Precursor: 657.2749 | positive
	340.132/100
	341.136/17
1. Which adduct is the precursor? [2M+Na]+
2. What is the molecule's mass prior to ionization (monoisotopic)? 317.1427
3. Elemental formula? C18H20FNO3
4. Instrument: Bruker timsTOF Pro 2
5. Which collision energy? stepped 20/40/60 eV
6. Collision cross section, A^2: 296.8
